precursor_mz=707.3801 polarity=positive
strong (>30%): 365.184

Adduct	[2M+Na]+
Formula	C20H26N2O3
Fragments	365.184 C20H26N2NaO3+
Instrument	Bruker timsTOF Pro 2
Collision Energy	20/40/60 eV combined
Ccs	256.6
